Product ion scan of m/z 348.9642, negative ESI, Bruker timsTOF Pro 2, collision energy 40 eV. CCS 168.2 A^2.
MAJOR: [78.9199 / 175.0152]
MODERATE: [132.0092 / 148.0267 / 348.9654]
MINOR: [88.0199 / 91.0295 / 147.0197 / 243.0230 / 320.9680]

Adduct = [M-H]-
Neutral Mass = 349.9702
Fragments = 175.0152 C8H3N2O3-; 132.0092 C7H2NO2-; 78.9199 Br-
Diagnostic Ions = 78.9199 = bromide
Formula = C14H8BrFN2O3
Rdbe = 11
Groups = amide, benzene ring, aryl fluoride, aryl bromide
Smiles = O=C(Nc1ccc2oc(=O)[nH]c2c1)c1cc(F)cc(Br)c1
